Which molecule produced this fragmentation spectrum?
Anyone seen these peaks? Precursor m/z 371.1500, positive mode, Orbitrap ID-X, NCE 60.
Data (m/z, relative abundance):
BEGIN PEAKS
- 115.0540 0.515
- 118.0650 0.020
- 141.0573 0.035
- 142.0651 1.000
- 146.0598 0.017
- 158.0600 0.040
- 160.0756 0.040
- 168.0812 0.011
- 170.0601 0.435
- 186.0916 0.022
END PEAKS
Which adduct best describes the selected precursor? [M+H]+. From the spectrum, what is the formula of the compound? C22H18N4O2. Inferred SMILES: Cn1nc(-c2ccccc2NC(=O)c2ccc(-n3cccc3)cc2)ccc1=O.
